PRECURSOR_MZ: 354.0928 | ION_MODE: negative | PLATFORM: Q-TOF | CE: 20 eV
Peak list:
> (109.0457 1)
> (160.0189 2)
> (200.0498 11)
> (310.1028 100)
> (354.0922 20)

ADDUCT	[M-H]-
CANDIDATE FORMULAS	C15H18FN3O4S (-0.4 ppm), C10H16ClF6N5 (+0.7 ppm), C13H15F2N7OS (-7.3 ppm), C11H18FN3O9 (-7.4 ppm); 94 CHNOPSFCl formulas within 10 ppm
FORMULA	C15H18FN3O4S
FRAGMENTS	310.1028 C14H17FN3O2S-; 200.0498 C7H10N3O2S-
GROUPS	carboxylic acid, sulfonamide, benzene ring, pyrazole, aryl fluoride
SMILES	CCC(Cc1ccc(F)cc1)NS(=O)(=O)c1c(C(=O)O)cnn1C
